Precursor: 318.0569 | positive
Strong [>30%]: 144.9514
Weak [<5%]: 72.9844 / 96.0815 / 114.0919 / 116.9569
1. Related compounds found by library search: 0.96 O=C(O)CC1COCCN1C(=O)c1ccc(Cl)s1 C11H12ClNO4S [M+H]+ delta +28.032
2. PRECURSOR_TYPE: [M+H]+
3. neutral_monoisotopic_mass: 317.0489
4. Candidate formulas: C13H16ClNO4S (+2.4 ppm), C11H13ClFN5OS (-5.4 ppm), C11H19Cl2FNO2P (-5.8 ppm); 70 CHNOPSFCl formulas within 10 ppm
5. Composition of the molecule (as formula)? C13H16ClNO4S
6. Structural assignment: OC(=O)CCN(CC1CCCO1)C(=O)c1ccc(Cl)s1
7. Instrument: Bruker timsTOF Pro 2
8. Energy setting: 40 eV
9. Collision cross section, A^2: 166.3
